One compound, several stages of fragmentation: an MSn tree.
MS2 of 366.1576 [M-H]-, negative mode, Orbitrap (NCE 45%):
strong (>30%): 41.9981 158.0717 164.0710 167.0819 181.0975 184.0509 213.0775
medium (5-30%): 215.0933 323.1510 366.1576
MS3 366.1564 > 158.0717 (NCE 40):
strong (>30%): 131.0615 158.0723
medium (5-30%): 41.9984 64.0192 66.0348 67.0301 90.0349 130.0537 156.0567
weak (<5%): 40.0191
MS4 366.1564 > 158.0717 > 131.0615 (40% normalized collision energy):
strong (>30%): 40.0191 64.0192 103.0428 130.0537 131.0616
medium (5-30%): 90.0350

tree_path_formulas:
C19H20N5O3- -(C10H12N2O3)-> C9H8N3- -(CHN)-> C8H7N2-
Question: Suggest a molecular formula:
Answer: C19H21N5O3
Question: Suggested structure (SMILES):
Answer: O=C(CN1C(=O)NC2(CCCCC2)C1=O)Nc1cccc(-c2cn[nH]c2)c1
